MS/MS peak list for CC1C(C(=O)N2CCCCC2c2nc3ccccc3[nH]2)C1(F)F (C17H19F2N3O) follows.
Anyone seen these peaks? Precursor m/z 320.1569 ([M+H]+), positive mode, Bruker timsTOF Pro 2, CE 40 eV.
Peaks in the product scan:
DOMINANT (> 30 %): 84.0807 [C5H10N+]	119.0607 [C7H7N2+]	185.1079 [C12H13N2+]
INTERMEDIATE (5–30 %): 70.0652 [C4H8N+]	99.0240 [C5H4FO+]	119.0304 [C5H5F2O+]	133.0768	157.0761 [C10H9N2+]	202.1347	270.1603 [C16H20N3O+]
MINOR (≤ 5 %): 131.0607 [C8H7N2+]	183.0921 [C12H11N2+]
Collision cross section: 172.9
